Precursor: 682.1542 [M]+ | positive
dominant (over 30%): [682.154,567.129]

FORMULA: C32H32N3O10S2+
GROUPS: amide; imide; sulfonamide; sulfonic acid; benzene ring; pyridine
SMILES: Cc1ccc(S(=O)(=O)N(CCCC(=O)ON2C(=O)CCC2=O)C(=O)c2c3ccccc3[n+](CCCS(=O)(=O)O)c3ccccc23)cc1
INSTRUMENT: Orbitrap ID-X
COLLISION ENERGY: NCE 20
